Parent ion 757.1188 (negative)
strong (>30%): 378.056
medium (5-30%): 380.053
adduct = [2M-H]-
formula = C14H16F3N3O2S2
fragments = 378.056 C14H15F3N3O2S2-
instrument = Bruker timsTOF Pro 2
collision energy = 20 eV
ccs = 257.9
